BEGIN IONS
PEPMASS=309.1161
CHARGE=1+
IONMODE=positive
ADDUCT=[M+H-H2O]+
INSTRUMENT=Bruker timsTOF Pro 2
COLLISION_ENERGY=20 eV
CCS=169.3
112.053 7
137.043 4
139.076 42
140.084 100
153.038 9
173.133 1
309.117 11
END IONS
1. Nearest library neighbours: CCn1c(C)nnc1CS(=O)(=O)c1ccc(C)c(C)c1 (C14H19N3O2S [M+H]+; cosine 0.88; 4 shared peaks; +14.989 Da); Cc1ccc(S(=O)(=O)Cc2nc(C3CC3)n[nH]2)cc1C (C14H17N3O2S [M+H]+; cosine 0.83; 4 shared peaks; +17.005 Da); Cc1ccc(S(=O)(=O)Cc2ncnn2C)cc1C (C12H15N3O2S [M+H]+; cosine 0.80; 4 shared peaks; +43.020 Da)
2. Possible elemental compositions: C16H22O5S (+1.8 ppm), C13H20F2O7 (+5.1 ppm), C15H25Cl2FO2 (-6.7 ppm); 54 CHNOPSFCl formulas within 10 ppm
3. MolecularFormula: C16H22O5S
4. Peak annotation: 153.038 C8H9OS+; 140.084 C8H12O2+; 139.076 C8H11O2+
5. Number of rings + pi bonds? 6
6. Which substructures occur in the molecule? ester, sulfone, alcohol, benzene ring
7. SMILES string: c1(C)cc(S(=O)(=O)C2(C(=O)OCCO)CCCC2)ccc1C
8. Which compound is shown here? 2-hydroxyethyl 1-(3,4-dimethylbenzenesulfonyl)cyclopentane-1-carboxylate
